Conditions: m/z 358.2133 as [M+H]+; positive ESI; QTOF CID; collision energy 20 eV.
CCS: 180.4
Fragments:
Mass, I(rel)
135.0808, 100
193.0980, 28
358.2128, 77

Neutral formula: C20H27N3O3. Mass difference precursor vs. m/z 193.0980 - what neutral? C10H15NO. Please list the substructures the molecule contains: amide, methoxy, benzene ring, imidazole. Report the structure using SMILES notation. COc1ccc(CN(C)C(=O)C2CCCOC2c2nccn2C)cc1C. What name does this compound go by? (2R,3R)-N-[(4-methoxy-3-methylphenyl)methyl]-N-methyl-2-(1-methyl-1H-imidazol-2-yl)oxane-3-carboxamide.
